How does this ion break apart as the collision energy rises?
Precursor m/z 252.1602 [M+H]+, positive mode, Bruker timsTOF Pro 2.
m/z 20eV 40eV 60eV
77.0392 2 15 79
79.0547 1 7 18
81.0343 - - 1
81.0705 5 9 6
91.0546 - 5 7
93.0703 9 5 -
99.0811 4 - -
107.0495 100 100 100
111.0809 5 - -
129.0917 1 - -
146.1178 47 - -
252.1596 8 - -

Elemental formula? C14H21NO3. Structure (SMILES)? OCCC1(NCc2ccc(O)cc2)CCOCC1.
